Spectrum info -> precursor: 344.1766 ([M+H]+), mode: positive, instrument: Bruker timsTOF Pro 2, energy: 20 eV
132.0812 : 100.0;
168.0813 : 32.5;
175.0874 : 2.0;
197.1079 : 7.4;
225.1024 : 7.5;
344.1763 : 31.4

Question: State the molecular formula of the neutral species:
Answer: C22H21N3O
Question: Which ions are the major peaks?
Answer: 225.1024 C14H13N2O+; 168.0813 C12H10N+; 132.0812 C9H10N+
Question: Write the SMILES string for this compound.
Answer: O=C(CN1CCc2ccccc21)NC(c1ccccc1)c1ccccn1
Question: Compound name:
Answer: 2-(2,3-dihydro-1H-indol-1-yl)-N-[phenyl(pyridin-2-yl)methyl]acetamide
